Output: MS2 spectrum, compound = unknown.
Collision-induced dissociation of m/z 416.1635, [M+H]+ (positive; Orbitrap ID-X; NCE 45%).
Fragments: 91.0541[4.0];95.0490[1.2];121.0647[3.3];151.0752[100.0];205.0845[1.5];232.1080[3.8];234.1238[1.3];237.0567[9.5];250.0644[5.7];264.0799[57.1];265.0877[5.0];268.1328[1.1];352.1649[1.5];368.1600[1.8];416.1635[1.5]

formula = C21H25N3O4S
smiles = c12ncc(CCC)c(SCc3cc(OC)cc(OC)c3)c1c(=O)n(C)c(=O)n2C
